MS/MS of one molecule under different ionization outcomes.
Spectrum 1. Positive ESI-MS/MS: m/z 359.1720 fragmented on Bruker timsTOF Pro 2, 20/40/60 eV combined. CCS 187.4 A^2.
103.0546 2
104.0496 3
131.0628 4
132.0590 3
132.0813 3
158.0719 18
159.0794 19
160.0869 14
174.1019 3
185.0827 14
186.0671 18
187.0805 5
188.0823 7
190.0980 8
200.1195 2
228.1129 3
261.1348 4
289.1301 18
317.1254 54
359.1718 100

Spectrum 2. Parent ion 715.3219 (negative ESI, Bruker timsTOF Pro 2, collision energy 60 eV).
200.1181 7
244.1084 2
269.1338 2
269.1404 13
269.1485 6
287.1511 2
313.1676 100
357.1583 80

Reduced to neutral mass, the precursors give 358.1647 from 359.1720 as [M+H]+; 358.1646 from 715.3219 as [2M-H]-.
1. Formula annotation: C18H22N4O4
2. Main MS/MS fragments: from the [2M-H]- precursor, 313.1676 C17H21N4O2-, 269.1404 C15H17N4O-, 200.1181 C12H14N3-
3. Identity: 4-[6-cyclopropyl-1-(propan-2-yl)-1H-pyrazolo[3,4-b]pyridine-4-carbonyl]morpholine-2-carboxylic acid
4. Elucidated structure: CC(C)n1ncc2c(C(=O)N3CCOC(C(=O)O)C3)cc(C3CC3)nc21
